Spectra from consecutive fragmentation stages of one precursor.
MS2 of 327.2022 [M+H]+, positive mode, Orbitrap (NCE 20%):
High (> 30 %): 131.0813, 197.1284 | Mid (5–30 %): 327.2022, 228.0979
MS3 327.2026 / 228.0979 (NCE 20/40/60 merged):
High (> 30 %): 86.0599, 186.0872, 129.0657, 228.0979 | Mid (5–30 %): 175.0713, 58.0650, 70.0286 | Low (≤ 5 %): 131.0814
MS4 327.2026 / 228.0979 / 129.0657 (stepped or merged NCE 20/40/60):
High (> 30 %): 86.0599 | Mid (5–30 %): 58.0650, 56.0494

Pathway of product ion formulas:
C15H27N4O4+, minus C6H13N gives C9H14N3O4+, minus C4H5NO2 gives C5H9N2O2+
{"formula": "C15H26N4O4", "smiles": "NC(=O)C1CN(C(=O)NCCC(=O)N2CCCCCC2)CCO1"}
